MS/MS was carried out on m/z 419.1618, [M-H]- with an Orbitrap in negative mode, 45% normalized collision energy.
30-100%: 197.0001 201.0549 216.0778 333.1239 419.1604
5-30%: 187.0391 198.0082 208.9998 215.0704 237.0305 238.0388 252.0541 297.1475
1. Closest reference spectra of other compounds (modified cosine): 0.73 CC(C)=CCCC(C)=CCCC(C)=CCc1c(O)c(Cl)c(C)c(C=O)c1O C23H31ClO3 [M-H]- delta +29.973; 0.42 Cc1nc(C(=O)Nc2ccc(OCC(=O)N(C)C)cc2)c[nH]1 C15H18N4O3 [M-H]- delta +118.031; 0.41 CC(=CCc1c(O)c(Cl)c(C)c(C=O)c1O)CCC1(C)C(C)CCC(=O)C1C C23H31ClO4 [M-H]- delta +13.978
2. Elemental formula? C23H29ClO5
3. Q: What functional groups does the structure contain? ketone; aldehyde; phenol; benzene ring; aryl chloride
4. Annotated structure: CC(=CCc1c(O)c(Cl)c(C)c(C=O)c1O)CCC=C(C)C1CC(=O)C(C)(C)O1
5. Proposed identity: Ascofuranone
6. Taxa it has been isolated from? Septoria viciae, Ascochyta viciae, Acremonium egyptiacum
